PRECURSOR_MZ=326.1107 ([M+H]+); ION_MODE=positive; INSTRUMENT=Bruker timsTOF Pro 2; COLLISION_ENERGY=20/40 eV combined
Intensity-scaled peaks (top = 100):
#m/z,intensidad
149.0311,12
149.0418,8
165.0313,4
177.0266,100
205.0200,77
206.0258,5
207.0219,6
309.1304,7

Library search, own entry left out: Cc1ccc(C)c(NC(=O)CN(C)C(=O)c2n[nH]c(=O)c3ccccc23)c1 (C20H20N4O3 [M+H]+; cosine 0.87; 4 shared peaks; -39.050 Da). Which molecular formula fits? C15H14F3N3O2. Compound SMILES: CCc1ccccc1NC(=O)Cn1nc(C(F)(F)F)ccc1=O.
